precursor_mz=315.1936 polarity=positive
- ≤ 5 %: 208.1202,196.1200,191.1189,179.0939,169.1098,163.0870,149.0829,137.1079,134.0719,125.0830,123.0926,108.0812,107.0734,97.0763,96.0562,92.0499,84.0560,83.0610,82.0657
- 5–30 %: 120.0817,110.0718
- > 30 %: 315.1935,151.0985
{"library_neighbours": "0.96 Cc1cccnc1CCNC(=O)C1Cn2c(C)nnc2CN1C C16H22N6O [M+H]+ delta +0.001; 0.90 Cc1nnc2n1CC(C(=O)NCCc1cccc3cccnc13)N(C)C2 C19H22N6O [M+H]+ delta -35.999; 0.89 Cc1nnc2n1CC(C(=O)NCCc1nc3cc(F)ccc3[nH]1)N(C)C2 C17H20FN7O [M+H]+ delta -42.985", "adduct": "[M+H]+", "neutral_mass": "314.1855", "formula": "C16H22N6O", "fragments": "151.0985 C7H11N4+; 120.0817 C8H10N+; 110.0718 C5H8N3+", "smiles": "Cc1ccc(CCNC(=O)C2Cn3c(C)nnc3CN2C)nc1", "instrument": "Bruker timsTOF Pro 2", "collision_energy": "20/40/60 eV combined", "ccs": "168.9"}
